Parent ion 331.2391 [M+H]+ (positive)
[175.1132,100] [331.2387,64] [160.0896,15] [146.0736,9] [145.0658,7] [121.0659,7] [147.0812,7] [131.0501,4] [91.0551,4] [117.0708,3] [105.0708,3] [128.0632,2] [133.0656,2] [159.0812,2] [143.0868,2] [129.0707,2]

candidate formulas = C17H31FN2O3 (-0.1 ppm), C19H35ClO2 (-2.2 ppm), C20H30N2O2 (+3.3 ppm); 13 CHNOPSFCl formulas within 10 ppm
formula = C20H30N2O2
smiles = COc1ccc2c(c1)CCCC2CNC1CCC(NC(C)=O)CC1
instrument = Bruker timsTOF Pro 2
collision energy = 20/40/60 eV combined
